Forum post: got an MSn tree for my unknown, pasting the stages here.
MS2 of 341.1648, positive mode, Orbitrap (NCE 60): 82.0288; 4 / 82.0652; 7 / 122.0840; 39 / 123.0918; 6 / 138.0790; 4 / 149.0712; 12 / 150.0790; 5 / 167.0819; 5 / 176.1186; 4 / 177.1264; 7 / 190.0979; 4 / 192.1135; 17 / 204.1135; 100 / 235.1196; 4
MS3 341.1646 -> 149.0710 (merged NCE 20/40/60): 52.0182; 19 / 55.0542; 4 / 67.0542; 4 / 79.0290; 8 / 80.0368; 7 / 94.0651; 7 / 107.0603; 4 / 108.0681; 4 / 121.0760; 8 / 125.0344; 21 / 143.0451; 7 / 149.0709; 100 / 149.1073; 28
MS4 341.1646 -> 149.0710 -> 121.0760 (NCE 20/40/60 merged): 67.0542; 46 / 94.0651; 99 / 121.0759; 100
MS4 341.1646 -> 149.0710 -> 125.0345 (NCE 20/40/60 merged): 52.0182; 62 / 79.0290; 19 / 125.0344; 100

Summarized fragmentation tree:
C15H25N4O3S+ -(C7H16N2O2S)-> C8H9N2O+ -(CO)-> C7H9N2+
Question: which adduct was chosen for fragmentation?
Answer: [M+H]+
Question: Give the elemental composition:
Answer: C15H24N4O3S
Question: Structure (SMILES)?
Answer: CON(C)C(=O)C(CCSC)NC(=O)c1cnc2n1CCCC2
